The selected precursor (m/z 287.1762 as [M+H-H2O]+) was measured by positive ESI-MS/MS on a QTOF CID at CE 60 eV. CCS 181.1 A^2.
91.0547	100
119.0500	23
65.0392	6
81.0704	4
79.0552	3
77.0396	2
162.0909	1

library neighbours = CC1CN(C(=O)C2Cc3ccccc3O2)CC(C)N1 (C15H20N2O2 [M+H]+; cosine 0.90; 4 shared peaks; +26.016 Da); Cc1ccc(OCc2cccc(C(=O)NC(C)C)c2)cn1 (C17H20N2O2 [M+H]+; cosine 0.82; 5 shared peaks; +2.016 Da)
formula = C17H24N2O3
fragments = 119.0500 C8H7O+; 91.0547 C7H7+; 81.0704 C6H9+; 65.0392 C5H5+
rdbe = 7
smiles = Cc1cccc(C(=O)NCCNC(=O)CC2(O)CCCC2)c1
name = 2-(1-hydroxycyclopentyl)-N-{2-[(3-methylphenyl)formamido]ethyl}acetamide
